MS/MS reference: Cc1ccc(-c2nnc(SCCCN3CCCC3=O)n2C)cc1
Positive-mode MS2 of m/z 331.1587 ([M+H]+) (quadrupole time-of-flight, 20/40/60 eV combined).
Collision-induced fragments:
MAJOR [30-100%] | 98.0609 126.0922
MODERATE [5-30%] | 70.0655
MINOR [0-5%] | 69.0338 331.1591
CCS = 181.8
